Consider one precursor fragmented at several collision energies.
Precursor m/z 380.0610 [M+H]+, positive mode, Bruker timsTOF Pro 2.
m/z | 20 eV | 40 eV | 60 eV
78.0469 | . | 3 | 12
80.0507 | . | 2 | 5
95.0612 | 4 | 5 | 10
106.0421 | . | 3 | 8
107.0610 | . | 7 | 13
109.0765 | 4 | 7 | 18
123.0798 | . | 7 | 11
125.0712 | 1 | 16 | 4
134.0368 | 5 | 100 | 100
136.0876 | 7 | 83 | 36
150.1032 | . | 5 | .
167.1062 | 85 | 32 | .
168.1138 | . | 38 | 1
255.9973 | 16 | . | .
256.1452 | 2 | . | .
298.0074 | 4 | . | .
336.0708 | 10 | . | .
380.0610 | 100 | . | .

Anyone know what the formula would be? C16H18BrN3O3. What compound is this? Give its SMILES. Cn1cc(C2CN(C(C(=O)O)c3ccccc3Br)CCO2)cn1.
